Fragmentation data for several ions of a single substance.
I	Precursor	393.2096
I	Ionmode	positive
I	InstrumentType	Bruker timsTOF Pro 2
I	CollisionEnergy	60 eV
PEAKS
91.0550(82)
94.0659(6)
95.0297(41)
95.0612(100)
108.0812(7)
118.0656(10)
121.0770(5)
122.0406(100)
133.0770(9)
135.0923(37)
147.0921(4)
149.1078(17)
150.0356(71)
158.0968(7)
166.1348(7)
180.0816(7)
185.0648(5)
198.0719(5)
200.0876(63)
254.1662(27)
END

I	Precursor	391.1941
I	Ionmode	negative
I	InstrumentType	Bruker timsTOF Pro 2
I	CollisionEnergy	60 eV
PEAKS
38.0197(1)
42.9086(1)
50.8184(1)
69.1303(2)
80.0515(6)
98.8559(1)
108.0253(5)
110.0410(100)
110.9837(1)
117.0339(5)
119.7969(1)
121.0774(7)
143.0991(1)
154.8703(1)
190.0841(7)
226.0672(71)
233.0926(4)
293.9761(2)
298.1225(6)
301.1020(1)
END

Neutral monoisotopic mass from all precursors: 392.2023 from 393.2096 as [M+H]+; 392.2014 from 391.1941 as [M-H]-.
FORMULA	C23H25FN4O
FRAGMENTS	from the [M+H]+ precursor, 200.0876 C13H11FN+; 150.0356 C8H5FNO+; 149.1078 C9H13N2+; 122.0406 C7H5FN+; 95.0297 C6H4F+
SMILES	Cn1cc(CC2CCN(C(C(=O)Nc3ccc(F)cc3)c3ccccc3)C2)cn1
NAME	N-(4-fluorophenyl)-2-{3-[(1-methyl-1H-pyrazol-4-yl)methyl]pyrrolidin-1-yl}-2-phenylacetamide
